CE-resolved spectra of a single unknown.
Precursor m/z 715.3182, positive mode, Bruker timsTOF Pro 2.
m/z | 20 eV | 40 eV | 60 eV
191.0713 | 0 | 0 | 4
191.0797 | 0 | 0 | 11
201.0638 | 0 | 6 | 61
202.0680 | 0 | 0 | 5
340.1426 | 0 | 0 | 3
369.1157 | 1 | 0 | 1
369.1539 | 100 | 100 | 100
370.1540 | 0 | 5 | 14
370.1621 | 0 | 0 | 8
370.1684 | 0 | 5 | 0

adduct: [2M+Na]+
fragments: 201.0638 C9H10N2NaO2+; 191.0797 C8H12N2NaO2+
formula: C17H22N4O4
smiles: o1c(C2CC2)nc(C(=O)N2CC(N3CC(C(=O)NC)CC3=O)C2)c1C
